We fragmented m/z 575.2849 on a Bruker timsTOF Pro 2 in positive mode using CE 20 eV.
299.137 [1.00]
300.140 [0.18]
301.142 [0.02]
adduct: [2M+Na]+
formula: C15H20N2O3
